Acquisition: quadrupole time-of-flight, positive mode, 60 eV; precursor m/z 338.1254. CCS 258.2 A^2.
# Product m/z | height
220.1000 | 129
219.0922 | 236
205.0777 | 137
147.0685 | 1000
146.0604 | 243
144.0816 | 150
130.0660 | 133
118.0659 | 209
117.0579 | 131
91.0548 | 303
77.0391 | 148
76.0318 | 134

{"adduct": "[M+H]+", "formula": "C17H15N5O3", "smiles": "Cc1cccc(N(C)C(=O)c2cn(-c3cccc([N+](=O)[O-])c3)nn2)c1", "name": "N-methyl-N-(3-methylphenyl)-1-(3-nitrophenyl)-1H-1,2,3-triazole-4-carboxamide"}
